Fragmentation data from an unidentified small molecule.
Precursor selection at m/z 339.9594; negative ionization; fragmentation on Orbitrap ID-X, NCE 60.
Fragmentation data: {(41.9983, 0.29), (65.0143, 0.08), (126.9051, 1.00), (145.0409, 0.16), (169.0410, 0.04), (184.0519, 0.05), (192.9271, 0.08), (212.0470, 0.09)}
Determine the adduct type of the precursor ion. [M-H]-
Identify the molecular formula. C11H8IN3O2
Structure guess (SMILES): O=C(Nc1[nH]c(=O)ncc1I)c1ccccc1
